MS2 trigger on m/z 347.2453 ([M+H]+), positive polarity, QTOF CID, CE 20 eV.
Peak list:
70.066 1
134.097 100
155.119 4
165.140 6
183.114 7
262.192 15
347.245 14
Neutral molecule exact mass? 346.2369
Precursor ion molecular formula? C19H31N4O2+
What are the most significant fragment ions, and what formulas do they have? 262.192 C15H24N3O+; 183.114 C9H15N2O2+; 165.140 C10H17N2+; 155.119 C8H15N2O+; 134.097 C9H12N+
m/z 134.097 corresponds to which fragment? C9H12N+
Identify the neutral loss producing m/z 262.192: C4H7NO
Elemental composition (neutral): C19H30N4O2
Double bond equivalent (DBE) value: 7
Substructures: amide, aniline nitrogen, urea, benzene ring, pyrrolidine
Candidate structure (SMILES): CC(C)NC(=O)N1CCCC1C(=O)N(C)Cc1ccccc1N(C)C
